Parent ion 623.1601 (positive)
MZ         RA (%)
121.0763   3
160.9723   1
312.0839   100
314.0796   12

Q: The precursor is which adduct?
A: [2M+H]+
Q: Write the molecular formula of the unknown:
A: C13H17N3O2S2
Q: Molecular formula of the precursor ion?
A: C26H35N6O4S4+
Q: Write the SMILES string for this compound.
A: Cc1ccc(S(=O)(=O)NCC2CCn3ccnc3C2)s1
Q: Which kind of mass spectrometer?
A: Bruker timsTOF Pro 2
Q: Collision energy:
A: 20/40/60 eV combined
Q: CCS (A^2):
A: 239.8
